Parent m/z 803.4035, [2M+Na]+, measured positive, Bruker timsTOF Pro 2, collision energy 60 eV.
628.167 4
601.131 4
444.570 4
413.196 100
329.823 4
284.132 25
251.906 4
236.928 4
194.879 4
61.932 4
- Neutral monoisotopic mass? 390.2056
- Which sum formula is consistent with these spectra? C23H26N4O2
